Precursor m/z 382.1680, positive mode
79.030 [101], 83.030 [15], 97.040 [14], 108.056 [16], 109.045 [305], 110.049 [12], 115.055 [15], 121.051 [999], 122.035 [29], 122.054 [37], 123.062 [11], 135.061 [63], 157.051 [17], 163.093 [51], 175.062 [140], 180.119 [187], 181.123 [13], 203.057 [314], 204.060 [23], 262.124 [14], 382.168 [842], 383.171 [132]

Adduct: [M+H]+
Formula: C20H20FN5O2
Diagnostic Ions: 109.045 = fluorobenzyl
Smiles: O=C(CCc1nc(-c2ncccn2)no1)N1CCCC1Cc1ccc(F)cc1
Instrument: Bruker timsTOF Pro 2
Collision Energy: 20/40/60 eV combined
Ccs: 188.4
